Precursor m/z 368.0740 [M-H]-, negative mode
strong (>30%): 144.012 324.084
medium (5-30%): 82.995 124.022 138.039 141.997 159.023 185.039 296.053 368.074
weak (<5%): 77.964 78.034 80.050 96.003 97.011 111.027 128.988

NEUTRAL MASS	369.0817
CANDIDATE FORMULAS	C15H19N3O4S2 (-1.1 ppm), C18H13ClFN5O (+5.4 ppm), C16H17FNO6P (+9.5 ppm); 131 CHNOPSFCl formulas within 10 ppm
FORMULA	C15H19N3O4S2
FRAGMENTS	324.084 C14H18N3O2S2-, 296.053 C12H14N3O2S2-, 185.039 C7H9N2O2S-, 144.012 C5H6NO2S-, 124.022 C6H6NS-
RDBE	8
GROUPS	carboxylic acid; tertiary amine; sulfonamide; piperazine; thiophene
SMILES	Cn1cc(S(=O)(=O)N2CCN(Cc3cccs3)CC2)cc1C(=O)O
INSTRUMENT	Bruker timsTOF Pro 2
COLLISION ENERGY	20/40/60 eV combined
CCS	207.6
